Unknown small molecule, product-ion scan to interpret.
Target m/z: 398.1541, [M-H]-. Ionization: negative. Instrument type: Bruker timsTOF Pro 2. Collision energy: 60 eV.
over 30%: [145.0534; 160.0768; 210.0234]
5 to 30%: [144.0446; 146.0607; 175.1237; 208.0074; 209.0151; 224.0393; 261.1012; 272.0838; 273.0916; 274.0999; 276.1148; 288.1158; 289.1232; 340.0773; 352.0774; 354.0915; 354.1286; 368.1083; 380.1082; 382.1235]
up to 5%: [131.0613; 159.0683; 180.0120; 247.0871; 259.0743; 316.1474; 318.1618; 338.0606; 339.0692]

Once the [M-H]- adduct is accounted for, M = 398.1541 + 1.0073 = 399.1614 Da.
Elemental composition C21H25N3O3S (-0.7 ppm, RDBE 11), picked from 110 formulas within 10 ppm.
What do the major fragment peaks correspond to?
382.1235 C20H20N3O3S-, loss of CH4
224.0393 C10H10NO3S-, loss of C11H14N2
210.0234 C9H8NO3S-, loss of C12H16N2
175.1237 C11H15N2-, loss of C10H9NO3S
160.0768 C10H10NO-, loss of C11H14N2O2S
146.0607 C9H8NO-, loss of C12H16N2O2S
145.0534 C9H7NO-, loss of C12H17N2O2S
Structural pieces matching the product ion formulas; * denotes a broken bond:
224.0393 *S(=O)(=O)c1ccc2c(c1)C(C)(C)C(=O)N2
175.1237 *Nc1cccc2c1CN(CCC)C2
160.0768 *c1ccc2c(c1)C(C)(C)C(=O)N2
Assigned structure C(C)CN1Cc2cccc(NS(=O)(=O)c3ccc4c(c3)C(C)(C)C(=O)N4)c2C1; molecular formula C21H25N3O3S.
